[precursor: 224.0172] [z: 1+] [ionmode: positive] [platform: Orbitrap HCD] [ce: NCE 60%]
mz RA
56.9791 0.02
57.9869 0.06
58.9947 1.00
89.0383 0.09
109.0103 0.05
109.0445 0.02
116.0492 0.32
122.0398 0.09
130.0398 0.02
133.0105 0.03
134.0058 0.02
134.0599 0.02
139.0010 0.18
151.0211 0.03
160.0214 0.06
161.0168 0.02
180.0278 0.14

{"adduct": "[M+H]+", "fragments": "180.0278 C9H7FNS+; 160.0214 C9H6NS+", "formula": "C10H6FNO2S", "smiles": "O=C(O)c1cnc(-c2ccccc2F)s1", "name": "2-(2-fluorophenyl)-1,3-thiazole-5-carboxylic acid"}
